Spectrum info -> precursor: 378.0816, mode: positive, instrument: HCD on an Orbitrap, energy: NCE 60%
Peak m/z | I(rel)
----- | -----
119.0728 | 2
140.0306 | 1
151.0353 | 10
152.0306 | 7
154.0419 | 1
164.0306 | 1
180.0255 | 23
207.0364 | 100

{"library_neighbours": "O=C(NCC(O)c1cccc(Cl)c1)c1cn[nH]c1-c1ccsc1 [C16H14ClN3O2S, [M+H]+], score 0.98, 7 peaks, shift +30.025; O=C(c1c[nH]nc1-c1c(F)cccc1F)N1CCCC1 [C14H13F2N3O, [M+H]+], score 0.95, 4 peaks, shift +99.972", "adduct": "[M+H]+", "formula": "C18H14ClF2N3O2", "smiles": "O=C(NCC(O)c1cccc(Cl)c1)c1cn[nH]c1-c1c(F)cccc1F"}
